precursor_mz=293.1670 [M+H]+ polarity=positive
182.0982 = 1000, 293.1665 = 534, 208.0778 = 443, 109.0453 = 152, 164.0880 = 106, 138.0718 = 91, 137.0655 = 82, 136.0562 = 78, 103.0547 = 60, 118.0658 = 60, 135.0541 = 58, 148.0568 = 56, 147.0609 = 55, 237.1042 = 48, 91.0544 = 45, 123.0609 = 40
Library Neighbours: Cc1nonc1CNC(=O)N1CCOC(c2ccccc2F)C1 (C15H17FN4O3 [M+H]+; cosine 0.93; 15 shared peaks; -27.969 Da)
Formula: C16H21FN2O2
Diagnostic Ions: 109.0453 = fluorobenzyl
Groups: urea, benzene ring, morpholine, aryl fluoride
Smiles: O=C(NCCC1CC1)N1CCOC(c2cccc(F)c2)C1
Instrument: Bruker timsTOF Pro 2
Collision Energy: 20/40/60 eV combined
Ccs: 170.9
